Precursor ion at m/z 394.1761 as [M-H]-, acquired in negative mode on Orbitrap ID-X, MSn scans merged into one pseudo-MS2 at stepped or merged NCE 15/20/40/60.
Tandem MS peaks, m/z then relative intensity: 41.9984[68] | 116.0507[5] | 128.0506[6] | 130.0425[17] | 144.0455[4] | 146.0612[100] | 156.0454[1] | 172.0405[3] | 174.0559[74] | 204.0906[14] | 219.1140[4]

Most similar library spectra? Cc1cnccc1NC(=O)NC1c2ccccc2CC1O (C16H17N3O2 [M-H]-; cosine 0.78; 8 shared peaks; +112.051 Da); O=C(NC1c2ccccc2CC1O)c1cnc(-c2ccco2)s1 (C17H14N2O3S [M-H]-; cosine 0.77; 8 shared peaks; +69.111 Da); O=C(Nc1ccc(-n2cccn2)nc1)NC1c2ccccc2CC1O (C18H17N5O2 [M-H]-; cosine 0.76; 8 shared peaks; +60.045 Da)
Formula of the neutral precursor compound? C22H25N3O4
Assigned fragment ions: 204.0906 C11H12N2O2-, 174.0559 C10H8NO2-, 146.0612 C9H8NO-, 130.0425 C9H6O-, 41.9984 CNO-
Which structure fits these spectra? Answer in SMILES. COc1ccc(C(=O)N2CCCC2)cc1NC(=O)NC1c2ccccc2CC1O
